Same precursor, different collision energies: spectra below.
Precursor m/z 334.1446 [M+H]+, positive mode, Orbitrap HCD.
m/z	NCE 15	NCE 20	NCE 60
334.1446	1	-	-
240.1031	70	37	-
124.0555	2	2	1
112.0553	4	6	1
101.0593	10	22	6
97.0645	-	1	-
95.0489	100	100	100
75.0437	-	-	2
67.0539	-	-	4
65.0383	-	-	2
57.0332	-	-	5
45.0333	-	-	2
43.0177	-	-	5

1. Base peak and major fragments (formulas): 240.1031 C12H15FNO3+, 101.0593 C5H9O2+, 95.0489 C6H7O+
2. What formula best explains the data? C18H20FNO4
3. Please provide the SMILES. Cc1ccc(CN(C(=O)C2OCCOC2C)c2ccc(F)cc2)o1
